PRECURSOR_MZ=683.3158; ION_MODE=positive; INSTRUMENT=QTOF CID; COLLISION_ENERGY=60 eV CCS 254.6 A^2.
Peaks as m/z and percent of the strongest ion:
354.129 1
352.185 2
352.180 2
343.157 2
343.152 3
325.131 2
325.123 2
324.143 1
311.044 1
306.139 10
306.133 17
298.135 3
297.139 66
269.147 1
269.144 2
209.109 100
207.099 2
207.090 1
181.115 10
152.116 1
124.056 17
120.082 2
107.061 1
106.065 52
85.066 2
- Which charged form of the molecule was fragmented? [2M+H]+
- What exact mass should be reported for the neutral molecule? 341.1540
- What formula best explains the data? C19H20FN3O2
- Annotate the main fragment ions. 297.139 C18H18FN2O+, 209.109 C11H14FN2O+, 124.056 C7H7FN+, 106.065 C7H8N+
- Identify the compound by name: 2-amino-N-[1-(2-fluorophenyl)-2-oxopyrrolidin-3-yl]-N-methyl-2-phenylacetamide
- Molecular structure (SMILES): CN(C(=O)C(N)c1ccccc1)C1CCN(c2ccccc2F)C1=O
